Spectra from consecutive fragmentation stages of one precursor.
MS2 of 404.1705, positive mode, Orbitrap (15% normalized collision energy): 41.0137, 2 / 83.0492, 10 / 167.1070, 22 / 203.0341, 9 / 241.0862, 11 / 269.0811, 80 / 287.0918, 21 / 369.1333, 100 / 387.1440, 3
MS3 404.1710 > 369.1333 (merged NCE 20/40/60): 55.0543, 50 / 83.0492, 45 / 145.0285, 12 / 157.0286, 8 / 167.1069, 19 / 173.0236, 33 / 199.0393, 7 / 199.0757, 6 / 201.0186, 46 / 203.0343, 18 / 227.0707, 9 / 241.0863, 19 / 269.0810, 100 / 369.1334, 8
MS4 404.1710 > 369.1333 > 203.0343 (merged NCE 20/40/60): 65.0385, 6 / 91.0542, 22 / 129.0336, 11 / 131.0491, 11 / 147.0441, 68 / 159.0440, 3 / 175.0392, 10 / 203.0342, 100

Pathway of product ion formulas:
C21H26NO7+ -(H5NO)-> C21H21O6+ -(C10H14O2)-> C11H7O4+
What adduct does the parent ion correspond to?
[M+NH4]+
Molecular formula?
C21H22O7
Molecule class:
Coumarins and derivatives / Furanocoumarins
Name:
Tomasin
Propose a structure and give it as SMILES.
c1cc2cc3ccc(=O)oc3c(OCC(OC(=O)C(C)=CC)C(C)(C)O)c2o1
